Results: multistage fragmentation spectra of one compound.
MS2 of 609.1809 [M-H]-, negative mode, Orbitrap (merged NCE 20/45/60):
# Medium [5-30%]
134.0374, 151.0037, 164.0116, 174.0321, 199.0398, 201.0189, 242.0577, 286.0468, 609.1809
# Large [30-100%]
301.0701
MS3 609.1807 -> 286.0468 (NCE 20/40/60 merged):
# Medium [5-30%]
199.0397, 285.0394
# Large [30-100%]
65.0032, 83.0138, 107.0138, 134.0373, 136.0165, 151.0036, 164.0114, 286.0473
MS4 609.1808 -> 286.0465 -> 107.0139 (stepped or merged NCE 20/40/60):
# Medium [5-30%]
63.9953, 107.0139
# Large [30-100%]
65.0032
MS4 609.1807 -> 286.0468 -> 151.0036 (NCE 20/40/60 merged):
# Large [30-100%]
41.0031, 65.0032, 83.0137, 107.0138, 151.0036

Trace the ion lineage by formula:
C28H33O15- -(C13H23O9)-> C15H10O6- -(C9H7O4)-> C6H3O2-
C28H33O15- -(C13H23O9)-> C15H10O6- -(C8H7O2)-> C7H3O4-
1. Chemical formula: C28H34O15
2. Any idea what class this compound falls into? Flavonoid glycosides
3. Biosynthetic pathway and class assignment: Shikimates and Phenylpropanoids > Flavonoids
4. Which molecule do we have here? Neohesperidin
5. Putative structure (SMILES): COc1ccc(C2CC(=O)c3c(O)cc(OC4OC(CO)C(O)C(O)C4OC4OC(C)C(O)C(O)C4O)cc3O2)cc1O
